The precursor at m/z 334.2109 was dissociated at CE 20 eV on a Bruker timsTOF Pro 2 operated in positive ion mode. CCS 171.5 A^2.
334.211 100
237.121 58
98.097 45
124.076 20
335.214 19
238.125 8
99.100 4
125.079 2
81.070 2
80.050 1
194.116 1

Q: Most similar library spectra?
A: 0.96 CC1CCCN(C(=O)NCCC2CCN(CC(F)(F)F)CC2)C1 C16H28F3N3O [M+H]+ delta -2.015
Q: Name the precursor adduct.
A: [M+H]+
Q: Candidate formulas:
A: C13H27F4N3O2 (-0.9 ppm), C12H28N7O2P (-1.8 ppm), C16H26F3N3O (+2.5 ppm), C18H27N3O3 (-4.9 ppm); 17 CHNOPSFCl formulas within 10 ppm
Q: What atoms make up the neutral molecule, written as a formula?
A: C16H26F3N3O
Q: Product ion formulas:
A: 237.121 C10H16F3N2O+; 124.076 C7H10NO+; 98.097 C6H12N+
Q: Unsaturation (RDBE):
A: 4
Q: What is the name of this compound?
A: N-{2-[1-(2,2,2-trifluoroethyl)piperidin-4-yl]ethyl}-2-azabicyclo[2.2.1]heptane-2-carboxamide
Q: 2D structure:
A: O=C(NCCC1CCN(CC(F)(F)F)CC1)N1CC2CCC1C2
